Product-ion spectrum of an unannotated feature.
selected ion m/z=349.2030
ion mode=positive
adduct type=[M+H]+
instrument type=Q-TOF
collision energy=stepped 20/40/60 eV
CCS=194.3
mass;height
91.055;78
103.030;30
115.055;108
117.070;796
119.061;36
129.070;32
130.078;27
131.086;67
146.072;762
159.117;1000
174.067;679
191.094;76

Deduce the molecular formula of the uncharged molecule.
C21H24N4O
Structure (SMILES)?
CN(CC(=O)NC1CCC(C)(C)c2ccccc21)c1ccc(C#N)cn1
